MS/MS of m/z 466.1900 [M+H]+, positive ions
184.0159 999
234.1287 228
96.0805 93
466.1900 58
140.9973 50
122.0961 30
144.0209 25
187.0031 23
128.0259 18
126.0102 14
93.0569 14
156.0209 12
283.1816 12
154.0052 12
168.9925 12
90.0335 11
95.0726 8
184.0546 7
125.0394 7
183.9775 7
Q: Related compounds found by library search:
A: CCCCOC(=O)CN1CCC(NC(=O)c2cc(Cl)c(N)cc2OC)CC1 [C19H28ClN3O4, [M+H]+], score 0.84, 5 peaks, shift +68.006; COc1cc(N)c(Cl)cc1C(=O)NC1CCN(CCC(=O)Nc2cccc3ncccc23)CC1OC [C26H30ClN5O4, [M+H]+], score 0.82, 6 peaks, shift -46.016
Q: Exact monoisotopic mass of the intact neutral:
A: 465.1831
Q: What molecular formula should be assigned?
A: C23H29ClFN3O4
Q: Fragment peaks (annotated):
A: 234.1287 C14H17FNO+; 184.0159 C8H7ClNO2+; 96.0805 C6H10N+
Q: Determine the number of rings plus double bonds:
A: 10
Q: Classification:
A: Benzenoids > Benzene and substituted derivatives > Benzoic acids and derivatives
Q: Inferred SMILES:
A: COc1cc(N)c(Cl)cc1C(=O)NC1CCN(CCCOc2ccc(F)cc2)CC1OC
Q: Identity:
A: cisapride
Q: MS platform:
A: Orbitrap ID-X
Q: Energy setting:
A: stepped or merged NCE 20/30/60
